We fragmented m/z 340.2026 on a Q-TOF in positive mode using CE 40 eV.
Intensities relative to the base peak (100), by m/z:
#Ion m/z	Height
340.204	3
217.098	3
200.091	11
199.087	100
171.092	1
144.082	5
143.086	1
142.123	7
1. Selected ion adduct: [M+H]+
2. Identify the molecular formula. C20H25N3O2
3. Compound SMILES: Cc1ccc(-c2cc(C(=O)N3CCC4(CCCOC4)C3)[nH]n2)cc1C
